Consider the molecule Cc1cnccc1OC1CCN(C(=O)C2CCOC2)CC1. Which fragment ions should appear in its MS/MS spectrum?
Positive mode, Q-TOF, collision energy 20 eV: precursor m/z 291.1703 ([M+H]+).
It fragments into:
84.081 431 C5H10N+
99.044 22 C5H7O2+
110.061 999 C6H8NO+
128.072 21 C6H10NO2+
182.118 587 C10H16NO2+
208.098 242
291.171 312 C16H23N2O3+
Ion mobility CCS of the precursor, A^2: 177.4
